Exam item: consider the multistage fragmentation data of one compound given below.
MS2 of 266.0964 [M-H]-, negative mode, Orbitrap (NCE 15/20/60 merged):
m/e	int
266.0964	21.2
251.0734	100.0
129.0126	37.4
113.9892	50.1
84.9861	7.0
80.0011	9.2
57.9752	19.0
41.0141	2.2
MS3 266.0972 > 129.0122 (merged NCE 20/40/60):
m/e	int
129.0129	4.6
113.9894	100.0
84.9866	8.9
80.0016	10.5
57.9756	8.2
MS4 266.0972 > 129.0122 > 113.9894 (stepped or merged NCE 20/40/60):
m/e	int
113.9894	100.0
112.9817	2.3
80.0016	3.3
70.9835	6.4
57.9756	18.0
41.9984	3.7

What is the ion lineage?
C12H16N3O2S- -(C8H11NO)-> C4H5N2OS- -(CH3)-> C3H2N2OS-
Q: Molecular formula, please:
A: C12H17N3O2S
Q: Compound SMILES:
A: COc1cnc(NC(=O)NCC2CC=CCC2)s1
